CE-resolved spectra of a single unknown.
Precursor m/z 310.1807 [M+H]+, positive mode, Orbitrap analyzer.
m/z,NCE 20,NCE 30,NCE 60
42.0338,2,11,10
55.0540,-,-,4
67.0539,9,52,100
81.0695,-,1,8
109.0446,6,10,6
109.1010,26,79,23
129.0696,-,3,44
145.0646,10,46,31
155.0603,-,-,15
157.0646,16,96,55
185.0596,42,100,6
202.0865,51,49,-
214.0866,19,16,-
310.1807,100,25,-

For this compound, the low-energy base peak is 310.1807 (C20H24NO2+) and the high-energy base peak is 67.0539 (C5H7+).
{"fragments": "214.0866 C13H12NO2+; 202.0865 C12H12NO2+; 185.0596 C12H9O2+; 157.0646 C11H9O+; 145.0646 C10H9O+; 129.0696 C10H9+; 109.1010 C8H13+; 67.0539 C5H7+", "formula": "C20H23NO2", "smiles": "c1ccc2cc(OCC(=O)NCCC3=CCCCC3)ccc2c1"}
